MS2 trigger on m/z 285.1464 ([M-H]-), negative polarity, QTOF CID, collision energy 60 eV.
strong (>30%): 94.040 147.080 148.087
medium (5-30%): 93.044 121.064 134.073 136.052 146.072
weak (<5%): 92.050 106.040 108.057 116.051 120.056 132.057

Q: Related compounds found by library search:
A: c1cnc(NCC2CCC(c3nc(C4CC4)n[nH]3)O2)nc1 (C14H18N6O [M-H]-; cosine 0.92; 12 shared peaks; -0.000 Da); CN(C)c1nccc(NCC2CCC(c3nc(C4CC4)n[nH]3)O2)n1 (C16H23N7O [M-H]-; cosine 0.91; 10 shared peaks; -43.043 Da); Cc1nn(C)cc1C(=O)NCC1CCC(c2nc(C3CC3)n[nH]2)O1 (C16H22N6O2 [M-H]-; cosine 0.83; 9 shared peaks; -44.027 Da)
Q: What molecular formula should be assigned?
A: C14H18N6O
Q: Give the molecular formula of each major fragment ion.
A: 148.087 C8H10N3-, 146.072 C8H8N3-, 94.040 C4H4N3-
Q: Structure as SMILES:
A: c1cnc(NCC2CCC(c3nc(C4CC4)n[nH]3)O2)cn1
